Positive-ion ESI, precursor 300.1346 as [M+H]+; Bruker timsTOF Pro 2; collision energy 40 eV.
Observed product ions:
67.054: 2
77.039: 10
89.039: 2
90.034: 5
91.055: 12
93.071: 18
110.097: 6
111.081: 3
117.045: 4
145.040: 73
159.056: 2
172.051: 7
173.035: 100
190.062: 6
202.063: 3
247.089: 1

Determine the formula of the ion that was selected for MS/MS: C16H18N3O3+. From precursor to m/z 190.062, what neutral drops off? C7H10O. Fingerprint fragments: 77.039 = phenyl. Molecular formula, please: C16H17N3O3. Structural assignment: O=C(NCC1CC2CCC1O2)c1n[nH]c2ccccc2c1=O. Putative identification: rac-N-{[(1R,2R,4S)-7-oxabicyclo[2.2.1]heptan-2-yl]methyl}-4-oxo-1,4-dihydrocinnoline-3-carboxamide.
